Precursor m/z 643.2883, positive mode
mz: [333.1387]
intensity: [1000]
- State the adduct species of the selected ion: [2M+Na]+
- What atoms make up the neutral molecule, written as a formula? C16H20F2N2O2
- PRECURSOR_FORMULA: C32H40F4N4NaO4+
- Compute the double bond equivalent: 7
- Instrument: Bruker timsTOF Pro 2
- CE: 40 eV
- Collision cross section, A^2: 242.7
